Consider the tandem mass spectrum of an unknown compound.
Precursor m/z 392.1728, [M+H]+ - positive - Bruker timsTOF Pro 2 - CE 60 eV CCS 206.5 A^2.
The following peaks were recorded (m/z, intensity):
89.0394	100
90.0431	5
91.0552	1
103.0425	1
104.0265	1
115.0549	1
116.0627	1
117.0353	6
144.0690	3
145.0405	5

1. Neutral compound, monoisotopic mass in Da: 391.1644
2. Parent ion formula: C21H22N5O3+
3. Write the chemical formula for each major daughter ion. 117.0353 C8H5O+, 89.0394 C7H5+
4. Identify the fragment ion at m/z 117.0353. C8H5O+
5. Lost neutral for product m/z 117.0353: C13H17N5O2
6. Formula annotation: C21H21N5O3
7. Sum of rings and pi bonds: 14
8. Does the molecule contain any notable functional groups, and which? ester, amide, benzene ring
9. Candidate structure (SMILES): c1(C(=O)OC(C)C)cccc(-c2nnn(CC(=O)N3CCc4ccccc43)n2)c1
